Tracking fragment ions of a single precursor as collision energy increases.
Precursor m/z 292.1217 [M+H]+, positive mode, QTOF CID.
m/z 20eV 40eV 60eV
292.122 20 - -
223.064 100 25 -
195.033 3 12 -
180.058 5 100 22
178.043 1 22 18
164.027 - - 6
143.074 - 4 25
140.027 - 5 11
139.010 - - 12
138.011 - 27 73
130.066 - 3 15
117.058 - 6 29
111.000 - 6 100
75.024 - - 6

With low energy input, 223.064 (C11H12ClN2O+) is the prominent product ion; with high energy input, 111.000 (C6H4Cl+) is.
- Main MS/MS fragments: 223.064 C11H12ClN2O+, 195.033 C9H8ClN2O+, 180.058 C10H11ClN+, 178.043 C10H9ClN+, 143.074 C10H9N+, 140.027 C7H7ClN+, 138.011 C7H5ClN+, 130.066 C9H8N+
- Deduce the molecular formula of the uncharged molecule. C15H18ClN3O
- Structure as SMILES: c1cc(Cl)ccc1N1CCC(NC(=O)N2CC(=C)C2)C1
